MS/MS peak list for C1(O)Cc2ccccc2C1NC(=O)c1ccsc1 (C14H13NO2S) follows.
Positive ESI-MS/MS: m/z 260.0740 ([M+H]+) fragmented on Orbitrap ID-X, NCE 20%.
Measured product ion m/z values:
{128.016, 100} C5H6NOS+
{133.064, 91} C9H9O+
{110.990, 13} C5H3OS+
{85.010, 6} C4H5S+
{260.074, 5} C14H14NO2S+
{242.063, 3} C14H12NOS+
